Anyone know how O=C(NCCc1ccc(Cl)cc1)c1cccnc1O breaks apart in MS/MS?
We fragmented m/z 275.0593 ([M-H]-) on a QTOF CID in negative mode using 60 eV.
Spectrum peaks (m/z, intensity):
92.0139 14 C5H2NO-
94.0308 100 C5H4NO-
119.0249 26 C6H3N2O-
119.0400 4
125.0155 4 C7H6Cl-
